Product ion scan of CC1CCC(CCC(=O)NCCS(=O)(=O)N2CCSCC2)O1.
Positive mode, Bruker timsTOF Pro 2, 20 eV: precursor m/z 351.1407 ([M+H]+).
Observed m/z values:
> 248.0956 1000;
> 351.1414 350;
> 141.0917 222;
> 123.0812 120;
> 104.0537 66;
> 230.0849 63;
> 211.0576 53;
> 126.0228 31;
> 95.0865 28
CCS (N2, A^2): 185.9
